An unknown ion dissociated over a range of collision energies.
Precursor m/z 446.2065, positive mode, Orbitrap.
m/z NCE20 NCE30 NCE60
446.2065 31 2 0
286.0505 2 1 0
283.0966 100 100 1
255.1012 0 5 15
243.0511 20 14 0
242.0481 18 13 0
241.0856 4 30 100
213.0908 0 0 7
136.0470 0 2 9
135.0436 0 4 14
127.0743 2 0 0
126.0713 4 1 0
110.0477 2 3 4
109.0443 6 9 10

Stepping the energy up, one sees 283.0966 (C17H15O4+) lose its lead to 241.0856 (C15H13O3+).
What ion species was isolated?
[M+H]+
Key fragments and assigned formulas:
283.0966 C17H15O4+; 255.1012 C16H15O3+; 241.0856 C15H13O3+
What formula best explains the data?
C26H27N3O4
What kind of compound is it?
Coumarins and derivatives
Write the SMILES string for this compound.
Cc1oc2cc3oc(=O)c(CCC(=O)N4CCN(c5ccccn5)CC4)c(C)c3cc2c1C
